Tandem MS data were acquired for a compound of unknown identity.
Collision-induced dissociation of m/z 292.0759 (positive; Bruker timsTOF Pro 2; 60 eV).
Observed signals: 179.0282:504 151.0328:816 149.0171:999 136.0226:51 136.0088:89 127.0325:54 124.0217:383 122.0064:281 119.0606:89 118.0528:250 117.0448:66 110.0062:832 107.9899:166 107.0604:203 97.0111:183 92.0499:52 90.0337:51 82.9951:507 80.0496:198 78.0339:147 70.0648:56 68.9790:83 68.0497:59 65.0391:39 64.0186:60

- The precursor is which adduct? [M+H]+
- Molecular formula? C13H13N3O3S
- Any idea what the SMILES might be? Cc1nsc2ncc(C(=O)N3CCC(C(=O)O)C3)cc12
